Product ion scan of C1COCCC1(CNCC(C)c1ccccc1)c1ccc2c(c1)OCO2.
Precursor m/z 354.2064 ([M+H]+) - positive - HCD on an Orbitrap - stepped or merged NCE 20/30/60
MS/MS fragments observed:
91.0540 92 C7H7+
115.0540 48 C9H7+
117.0696 23 C9H9+
119.0855 65 C9H11+
128.0618 35 C10H8+
135.0439 70 C8H7O2+
136.1121 72 C9H14N+
143.0490 21 C10H7O+
143.0853 30 C11H11+
145.0646 28 C10H9O+
171.0805 27 C12H11O+
173.0599 88 C11H9O2+
175.0756 29 C11H11O2+
201.0912 100 C13H13O2+
219.1020 25 C13H15O3+
354.2068 68 C22H28NO3+
